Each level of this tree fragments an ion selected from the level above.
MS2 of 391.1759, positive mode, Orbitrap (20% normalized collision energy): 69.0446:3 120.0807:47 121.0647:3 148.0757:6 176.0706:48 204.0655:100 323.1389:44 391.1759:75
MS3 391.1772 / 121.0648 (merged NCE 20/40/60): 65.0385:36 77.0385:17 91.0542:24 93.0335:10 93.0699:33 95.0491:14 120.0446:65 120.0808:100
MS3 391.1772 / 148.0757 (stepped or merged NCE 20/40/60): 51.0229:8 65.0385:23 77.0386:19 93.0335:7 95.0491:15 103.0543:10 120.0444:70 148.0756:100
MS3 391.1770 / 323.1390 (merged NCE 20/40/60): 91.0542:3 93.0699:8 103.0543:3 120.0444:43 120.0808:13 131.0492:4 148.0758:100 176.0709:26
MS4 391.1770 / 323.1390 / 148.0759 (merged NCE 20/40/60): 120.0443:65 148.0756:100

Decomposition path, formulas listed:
C22H23N4O3+, minus C14H14N4O2 gives C8H9O+
C22H23N4O3+, minus C13H13N3O2 gives C9H10NO+
C22H23N4O3+, minus C3H4N2 gives C19H19N2O3+, minus C10H9NO2 gives C9H10NO+
adduct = [M+H]+
formula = C22H22N4O3
smiles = c1ccc2c(c1)N(CC(=O)NCc1ccccc1Cn1ccnc1)C(=O)C(C)O2
